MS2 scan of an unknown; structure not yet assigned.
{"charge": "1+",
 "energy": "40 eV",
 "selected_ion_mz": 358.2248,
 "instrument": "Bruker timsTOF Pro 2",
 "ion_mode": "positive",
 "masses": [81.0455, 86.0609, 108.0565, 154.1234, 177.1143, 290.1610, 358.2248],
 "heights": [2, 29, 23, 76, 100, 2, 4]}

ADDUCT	[M+H]+
NEUTRAL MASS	357.2165
FORMULA	C19H27N5O2
RDBE	9
GROUPS	amide, tertiary amine, pyridine, morpholine
SMILES	CC(C)c1nnc2ccc(NC(=O)C3COCCN3C3CCCC3)cn12
